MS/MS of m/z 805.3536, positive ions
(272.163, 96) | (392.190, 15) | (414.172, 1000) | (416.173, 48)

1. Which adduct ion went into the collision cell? [2M+Na]+
2. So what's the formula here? C21H29NO4S
3. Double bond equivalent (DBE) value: 8
4. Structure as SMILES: C1CCC2(C1)CCCN(C(=O)C1(S(=O)(=O)c3ccccc3)CCOCC1)C2
5. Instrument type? Bruker timsTOF Pro 2
6. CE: 40 eV
7. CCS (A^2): 274.3
